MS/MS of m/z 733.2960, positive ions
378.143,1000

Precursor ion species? [2M+Na]+. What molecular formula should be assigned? C19H21N3O4. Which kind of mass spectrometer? Bruker timsTOF Pro 2. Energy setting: 40 eV. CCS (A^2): 260.6.
